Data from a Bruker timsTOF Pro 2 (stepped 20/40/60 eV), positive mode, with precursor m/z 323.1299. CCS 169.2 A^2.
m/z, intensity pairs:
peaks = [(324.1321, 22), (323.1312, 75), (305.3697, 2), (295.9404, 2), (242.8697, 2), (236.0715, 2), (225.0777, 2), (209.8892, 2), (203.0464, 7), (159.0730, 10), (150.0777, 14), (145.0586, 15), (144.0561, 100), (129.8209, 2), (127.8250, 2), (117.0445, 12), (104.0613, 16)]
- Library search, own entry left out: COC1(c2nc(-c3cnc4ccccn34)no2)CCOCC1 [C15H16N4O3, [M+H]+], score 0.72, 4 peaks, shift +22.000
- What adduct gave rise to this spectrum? [M+H]+
- Neutral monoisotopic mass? 322.1230
- Candidate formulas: C10H19FN6O3S (+0.9 ppm), C18H15FN4O (-1.1 ppm), C10H22ClF3N4S (+6.3 ppm), C8H19ClN10S (+7.1 ppm); 53 CHNOPSFCl formulas within 10 ppm
- Provide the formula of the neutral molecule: C18H15FN4O
- Resolved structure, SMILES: N#Cc1ccc2ncc(CNC3CCOc4ccc(F)cc43)n2c1
- Substance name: 3-{[(6-fluoro-3,4-dihydro-2H-1-benzopyran-4-yl)amino]methyl}imidazo[1,2-a]pyridine-6-carbonitrile
